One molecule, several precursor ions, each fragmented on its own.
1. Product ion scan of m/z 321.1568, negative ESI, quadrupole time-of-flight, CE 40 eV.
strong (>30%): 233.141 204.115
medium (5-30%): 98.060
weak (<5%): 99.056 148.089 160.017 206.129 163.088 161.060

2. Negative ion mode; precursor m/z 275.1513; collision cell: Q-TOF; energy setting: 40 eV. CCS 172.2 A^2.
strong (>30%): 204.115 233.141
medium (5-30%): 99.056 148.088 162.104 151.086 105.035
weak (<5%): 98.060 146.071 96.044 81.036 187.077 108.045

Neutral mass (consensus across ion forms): 276.1586 from 321.1568 as [M+HCOO]-; 276.1586 from 275.1513 as [M-H]-
formula	C14H20N4O2
fragments	from the [M-H]- precursor, 233.141 C12H17N4O-, 204.115 C11H14N3O-, 162.104 C9H12N3-, 148.088 C8H10N3-, 99.056 C4H7N2O-
smiles	CC(=O)N1CC(C(=O)NC2CCCc3nn(C)cc32)C1
